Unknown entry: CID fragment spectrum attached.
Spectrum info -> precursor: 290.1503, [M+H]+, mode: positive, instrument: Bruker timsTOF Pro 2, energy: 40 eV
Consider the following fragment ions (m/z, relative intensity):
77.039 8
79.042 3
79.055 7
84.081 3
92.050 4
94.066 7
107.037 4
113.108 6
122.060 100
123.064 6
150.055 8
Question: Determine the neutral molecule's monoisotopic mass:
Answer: 289.1426
Question: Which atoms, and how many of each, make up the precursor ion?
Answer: C15H20N3O3+
Question: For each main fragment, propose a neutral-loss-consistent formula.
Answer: 150.055 C8H8NO2+; 122.060 C7H8NO+; 113.108 C6H13N2+; 94.066 C6H8N+; 77.039 C6H5+
Question: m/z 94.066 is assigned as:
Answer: C6H8N+
Question: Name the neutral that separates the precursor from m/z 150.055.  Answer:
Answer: C7H12N2O
Question: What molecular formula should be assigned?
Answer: C15H19N3O3
Question: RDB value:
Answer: 8
Question: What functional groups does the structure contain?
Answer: amide, lactam, methoxy, pyridine, piperazine
Question: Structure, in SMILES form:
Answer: COc1cccc(CC(=O)N2CCN(C3CC3)C(=O)C2)n1
